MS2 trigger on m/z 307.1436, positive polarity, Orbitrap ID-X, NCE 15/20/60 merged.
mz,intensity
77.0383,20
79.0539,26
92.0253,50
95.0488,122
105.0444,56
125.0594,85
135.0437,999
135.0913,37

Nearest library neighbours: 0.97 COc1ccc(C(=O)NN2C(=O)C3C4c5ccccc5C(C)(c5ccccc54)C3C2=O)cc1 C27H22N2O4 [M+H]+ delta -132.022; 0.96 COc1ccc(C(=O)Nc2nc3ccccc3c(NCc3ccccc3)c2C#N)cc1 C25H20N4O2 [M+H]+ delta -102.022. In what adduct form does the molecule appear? [M+H-H2O]+. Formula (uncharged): C19H20N2O3. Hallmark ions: 135.0437 = methylenedioxybenzyl or methoxybenzoyl; 77.0383 = phenyl. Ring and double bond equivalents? 11. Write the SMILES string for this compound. c1(OC)ccc(C(=O)N2N=C(CC)CC2(O)c2ccccc2)cc1.
